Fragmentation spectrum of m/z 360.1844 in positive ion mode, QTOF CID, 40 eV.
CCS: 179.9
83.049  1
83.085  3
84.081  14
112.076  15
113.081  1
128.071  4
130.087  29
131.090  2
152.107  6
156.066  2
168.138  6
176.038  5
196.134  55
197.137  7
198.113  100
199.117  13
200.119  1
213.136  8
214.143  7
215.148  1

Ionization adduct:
[M+H]+
Anyone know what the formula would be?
C17H29NO5S
Enter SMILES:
CC(C)C(C(=O)N1CCC(C)(C(=O)O)C1)S(=O)(=O)C1CCCCC1
